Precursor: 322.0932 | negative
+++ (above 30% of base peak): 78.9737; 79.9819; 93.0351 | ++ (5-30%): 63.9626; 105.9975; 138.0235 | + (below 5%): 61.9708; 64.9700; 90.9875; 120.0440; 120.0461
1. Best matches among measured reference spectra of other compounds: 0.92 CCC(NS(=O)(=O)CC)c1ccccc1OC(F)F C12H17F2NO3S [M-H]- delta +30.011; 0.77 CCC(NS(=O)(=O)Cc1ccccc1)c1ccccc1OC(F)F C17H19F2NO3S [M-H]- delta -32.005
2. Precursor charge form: [M-H]-
3. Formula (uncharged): C13H19F2NO4S
4. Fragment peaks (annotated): 138.0235 C3H8NO3S-, 105.9975 C2H4NO2S-, 93.0351 C6H5O-, 79.9819 H2NO2S-, 78.9737 HNO2S-
5. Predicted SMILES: CCC(NS(=O)(=O)CCOC)c1ccccc1OC(F)F
6. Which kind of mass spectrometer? Bruker timsTOF Pro 2
7. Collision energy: 60 eV
8. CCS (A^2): 166.4
